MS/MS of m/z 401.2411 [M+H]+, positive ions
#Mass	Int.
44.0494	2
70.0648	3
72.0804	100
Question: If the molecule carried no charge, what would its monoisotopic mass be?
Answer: 400.2335
Question: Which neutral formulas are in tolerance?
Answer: C21H31F3N2O2 (+0.2 ppm), C19H28N8O2 (+0.8 ppm), C14H31F3N8S (-1.6 ppm), C13H34Cl2N10 (-1.7 ppm), C16H29FN8O3 (-2.1 ppm); 29 CHNOPSFCl formulas within 5 ppm
Question: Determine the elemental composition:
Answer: C19H28N8O2
Question: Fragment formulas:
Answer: 72.0804 C4H10N+
Question: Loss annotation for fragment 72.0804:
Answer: C15H19N7O2
Question: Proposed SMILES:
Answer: CCCCNc1nc(N)c2[nH]c(=O)n(Cc3ccc(OCCN(C)C)nc3)c2n1
Question: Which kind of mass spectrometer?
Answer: Orbitrap ID-X
Question: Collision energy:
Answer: NCE 60
